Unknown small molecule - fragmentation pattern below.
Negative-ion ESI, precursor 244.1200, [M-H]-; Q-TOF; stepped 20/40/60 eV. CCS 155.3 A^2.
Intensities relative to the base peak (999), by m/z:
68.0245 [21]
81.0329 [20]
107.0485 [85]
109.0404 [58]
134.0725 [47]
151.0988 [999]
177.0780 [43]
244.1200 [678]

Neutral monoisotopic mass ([M-H]-): 244.1200 + 1.0073 = 245.1273 Da
The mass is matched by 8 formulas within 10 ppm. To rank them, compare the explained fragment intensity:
C12H15N5O -1.6 ppm, 100%
C10H20N3O2P -8.3 ppm, 100%
C9H16FN5O2 -6.2 ppm, 97%
C11H20ClN3O -9.0 ppm, 96%
Equal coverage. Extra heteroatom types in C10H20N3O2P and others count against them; C12H15N5O stands (-1.6 ppm, RDBE 8).
Taking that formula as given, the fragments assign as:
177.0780 C8H9N4O-, loss of C4H5N
151.0988 C7H11N4-, loss of C5H3NO
134.0725 C7H8N3-, loss of C5H6N2O
109.0404 C5H5N2O-, loss of C7H9N3
Annotation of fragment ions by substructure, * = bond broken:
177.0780 *C(=O)N1CCCCC1c1nc[nH]n1
151.0988 *N1CCCCC1c1nc[nH]n1
134.0725 *CCCCC(*)c1nc[nH]n1
109.0404 *N(*)C(=O)c1ccc[nH]1
So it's O=C(c1ccc[nH]1)N1CCCCC1c1nc[nH]n1, which fits C12H15N5O.
